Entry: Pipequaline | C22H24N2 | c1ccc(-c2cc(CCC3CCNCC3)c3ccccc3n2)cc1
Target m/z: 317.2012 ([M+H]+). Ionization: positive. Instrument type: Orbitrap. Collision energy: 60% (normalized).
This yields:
Intense, >30%:
219.105 [C16H13N+] 98.097 [C6H12N+] 206.097 [C15H12N+] 220.112 [C16H14N+]
Moderate, 5-30%:
82.065 [C5H8N+] 232.112 [C17H14N+] 56.050 [C3H6N+] 69.070 [C5H9+] 317.202 [C22H25N2+] 184.112 [C13H14N+] 218.097 [C16H12N+] 91.054
